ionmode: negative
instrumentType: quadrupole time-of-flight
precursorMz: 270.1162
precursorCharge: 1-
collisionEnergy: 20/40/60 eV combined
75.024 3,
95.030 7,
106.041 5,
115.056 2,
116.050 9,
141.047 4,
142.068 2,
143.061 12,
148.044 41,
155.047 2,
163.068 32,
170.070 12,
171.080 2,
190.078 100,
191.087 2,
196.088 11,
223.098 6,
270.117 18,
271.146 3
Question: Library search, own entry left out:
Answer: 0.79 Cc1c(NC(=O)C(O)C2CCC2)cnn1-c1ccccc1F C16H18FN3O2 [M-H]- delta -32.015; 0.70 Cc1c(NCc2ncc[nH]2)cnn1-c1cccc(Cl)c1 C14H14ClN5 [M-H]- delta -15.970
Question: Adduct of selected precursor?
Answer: [M-H]-
Question: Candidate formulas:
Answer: C14H14FN5 (+0.6 ppm), C10H19F2NO5 (+1.3 ppm), C10H23Cl2N3O (+6.1 ppm), C13H19ClFN3 (-6.2 ppm), C8H16F3N5O2 (-7.9 ppm); 19 CHNOPSFCl formulas within 10 ppm
Question: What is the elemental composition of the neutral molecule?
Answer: C14H14FN5
Question: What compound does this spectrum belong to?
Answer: 1-(2-fluorophenyl)-N-[(1H-imidazol-2-yl)methyl]-5-methyl-1H-pyrazol-4-amine
Question: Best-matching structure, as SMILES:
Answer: Cc1c(NCc2ncc[nH]2)cnn1-c1ccccc1F
